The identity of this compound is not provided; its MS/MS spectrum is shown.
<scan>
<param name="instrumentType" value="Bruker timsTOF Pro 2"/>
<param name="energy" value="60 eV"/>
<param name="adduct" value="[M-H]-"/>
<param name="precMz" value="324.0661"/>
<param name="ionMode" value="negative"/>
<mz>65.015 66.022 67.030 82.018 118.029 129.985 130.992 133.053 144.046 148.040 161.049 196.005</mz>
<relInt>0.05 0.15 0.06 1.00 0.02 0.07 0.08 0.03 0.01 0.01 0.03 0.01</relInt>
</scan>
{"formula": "C13H15N3O5S", "smiles": "COc1ccc(CCC(=O)O)cc1NS(=O)(=O)c1c[nH]cn1"}
